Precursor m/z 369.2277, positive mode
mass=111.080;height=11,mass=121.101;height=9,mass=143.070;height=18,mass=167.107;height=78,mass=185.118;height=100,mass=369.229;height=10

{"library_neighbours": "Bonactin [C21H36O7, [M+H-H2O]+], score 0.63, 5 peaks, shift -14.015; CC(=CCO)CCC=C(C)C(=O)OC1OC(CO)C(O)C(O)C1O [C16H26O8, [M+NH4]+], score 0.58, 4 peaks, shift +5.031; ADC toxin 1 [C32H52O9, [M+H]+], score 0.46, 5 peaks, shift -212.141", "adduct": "[M+H-H2O]+", "formula": "C20H34O7", "rdbe": "4", "groups": "carboxylic acid, ester, alcohol", "smiles": "CC(O)CC1CCC(C(C)C(=O)OC(C)CC2CCC(C(C)C(=O)O)O2)O1", "instrument": "Orbitrap ID-X", "collision_energy": "15% (normalized)"}
